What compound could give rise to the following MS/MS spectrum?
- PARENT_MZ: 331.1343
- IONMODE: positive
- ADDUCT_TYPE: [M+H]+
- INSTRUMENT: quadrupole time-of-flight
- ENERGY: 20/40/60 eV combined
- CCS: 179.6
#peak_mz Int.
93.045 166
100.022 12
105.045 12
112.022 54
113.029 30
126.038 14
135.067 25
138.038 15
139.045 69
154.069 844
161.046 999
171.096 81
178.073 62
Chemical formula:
C15H18N6OS
SMILES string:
CCC(C)(NC(=O)Nc1nnc2ccccn12)c1nc(C)cs1
